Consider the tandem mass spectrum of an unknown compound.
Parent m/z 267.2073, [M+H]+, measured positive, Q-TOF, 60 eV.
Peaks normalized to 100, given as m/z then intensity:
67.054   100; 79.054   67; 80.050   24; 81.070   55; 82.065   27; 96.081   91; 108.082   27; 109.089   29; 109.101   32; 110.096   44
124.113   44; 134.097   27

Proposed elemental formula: C15H26N2O2. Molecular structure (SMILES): C(CNC(=O)N1CCCC2CCCC21)C1CCCO1.
